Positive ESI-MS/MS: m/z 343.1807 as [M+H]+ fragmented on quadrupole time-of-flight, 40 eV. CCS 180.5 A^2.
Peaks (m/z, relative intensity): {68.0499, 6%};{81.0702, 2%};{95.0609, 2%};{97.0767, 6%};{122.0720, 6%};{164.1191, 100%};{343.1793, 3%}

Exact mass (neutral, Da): 342.1726
PRECURSOR_FORMULA: C15H27N4O3S+
Assign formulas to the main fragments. 164.1191 C9H14N3+; 122.0720 C6H8N3+; 68.0499 C4H6N+
Looking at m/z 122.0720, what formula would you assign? C6H8N3+
Identify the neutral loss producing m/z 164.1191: C6H13NO3S
Elemental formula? C15H26N4O3S
Double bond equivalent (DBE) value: 5
What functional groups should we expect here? sulfonamide
Give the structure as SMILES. CC(C)c1nc2n(n1)CCCC2NS(=O)(=O)CC1CCCCO1
